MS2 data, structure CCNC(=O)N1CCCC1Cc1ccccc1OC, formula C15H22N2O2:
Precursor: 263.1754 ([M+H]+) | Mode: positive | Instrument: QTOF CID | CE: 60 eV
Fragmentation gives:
> 30 %: 91.055 [C7H7+]
5–30 %: 121.065 [C8H9O+]	115.055 [C9H7+]	131.050 [C9H7O+]	77.039 [C6H5+]	117.070 [C9H9+]
≤ 5 %: 145.065 [C10H9O+]	128.062 [C10H8+]
Ion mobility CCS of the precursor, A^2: 160.8
